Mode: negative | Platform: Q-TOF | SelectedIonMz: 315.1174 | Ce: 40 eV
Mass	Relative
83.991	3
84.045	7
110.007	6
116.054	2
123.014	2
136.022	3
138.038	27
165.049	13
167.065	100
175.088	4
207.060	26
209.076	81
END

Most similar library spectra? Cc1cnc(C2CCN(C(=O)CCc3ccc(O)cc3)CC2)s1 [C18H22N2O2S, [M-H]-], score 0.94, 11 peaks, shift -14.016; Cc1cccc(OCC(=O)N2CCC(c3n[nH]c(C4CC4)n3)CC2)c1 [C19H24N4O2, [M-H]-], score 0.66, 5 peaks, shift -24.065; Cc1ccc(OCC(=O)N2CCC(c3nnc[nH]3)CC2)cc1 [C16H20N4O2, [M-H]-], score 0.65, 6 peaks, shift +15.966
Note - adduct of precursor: [M-H]-
Which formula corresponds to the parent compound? C17H20N2O2S
Groups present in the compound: amide, phenol, benzene ring, piperidine, thiazole
Candidate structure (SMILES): c1cnc(C2CCN(C(=O)CCc3ccc(O)cc3)CC2)s1
What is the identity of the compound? 3-(4-hydroxyphenyl)-1-[4-(1,3-thiazol-2-yl)piperidin-1-yl]propan-1-one
